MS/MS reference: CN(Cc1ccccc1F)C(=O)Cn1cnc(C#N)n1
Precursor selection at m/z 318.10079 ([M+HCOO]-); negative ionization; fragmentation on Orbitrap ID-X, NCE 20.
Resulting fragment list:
44.99774|21
93.02016|100
252.08850|30
272.09482|7
